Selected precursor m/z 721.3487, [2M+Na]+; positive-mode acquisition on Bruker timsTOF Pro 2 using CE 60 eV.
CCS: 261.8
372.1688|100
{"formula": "C21H23N3O2", "precursor_ion": "C42H46N6NaO4+", "fragments": "372.1688 C21H23N3NaO2+"}
